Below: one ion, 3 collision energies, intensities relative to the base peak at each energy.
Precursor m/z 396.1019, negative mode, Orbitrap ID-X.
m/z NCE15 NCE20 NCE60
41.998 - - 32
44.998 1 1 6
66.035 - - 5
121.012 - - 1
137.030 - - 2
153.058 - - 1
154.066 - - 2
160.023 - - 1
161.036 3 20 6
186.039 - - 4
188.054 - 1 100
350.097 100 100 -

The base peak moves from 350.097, C19H16N3O2S-, at the lowest energy to 188.054, C11H10NS-, at the highest.
- Name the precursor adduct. [M+HCOO]-
- Elemental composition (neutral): C19H17N3O2S
- What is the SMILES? NC(=O)c1cccc(NC(=O)c2c(-n3cccc3)sc3c2CCC3)c1
